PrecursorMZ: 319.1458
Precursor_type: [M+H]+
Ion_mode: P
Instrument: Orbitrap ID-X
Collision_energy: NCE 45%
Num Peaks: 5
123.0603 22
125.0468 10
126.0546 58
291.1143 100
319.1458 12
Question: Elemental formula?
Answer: C17H19FN2O3
Question: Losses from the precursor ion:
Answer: C2H4 (ethylene) to 291.1143
Question: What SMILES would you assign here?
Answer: CCOc1cn(C)c(C(=O)NCCc2ccc(F)cc2)cc1=O
